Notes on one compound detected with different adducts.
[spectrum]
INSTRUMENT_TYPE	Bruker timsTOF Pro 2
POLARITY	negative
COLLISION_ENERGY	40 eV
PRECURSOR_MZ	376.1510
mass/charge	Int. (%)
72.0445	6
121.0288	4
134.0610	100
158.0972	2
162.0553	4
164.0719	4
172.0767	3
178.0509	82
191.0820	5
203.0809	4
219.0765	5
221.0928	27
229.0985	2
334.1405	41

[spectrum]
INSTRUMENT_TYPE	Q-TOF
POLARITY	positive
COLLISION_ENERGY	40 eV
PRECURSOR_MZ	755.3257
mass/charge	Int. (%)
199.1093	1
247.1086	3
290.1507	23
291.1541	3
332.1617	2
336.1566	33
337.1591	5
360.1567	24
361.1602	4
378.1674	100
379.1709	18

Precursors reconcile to 377.1583 from 376.1510 as [M-H]-; 377.1592 from 755.3257 as [2M+H]+.
1. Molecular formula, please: C18H23N3O6
2. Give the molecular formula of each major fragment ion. from the [2M+H]+ precursor, 378.1674 C18H24N3O6+; 360.1567 C18H22N3O5+; 336.1566 C16H22N3O5+; 290.1507 C15H20N3O3+
3. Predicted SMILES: CNC(=O)c1cccc(C(=O)N2CCOC(CN(CC(=O)O)C(C)=O)C2)c1
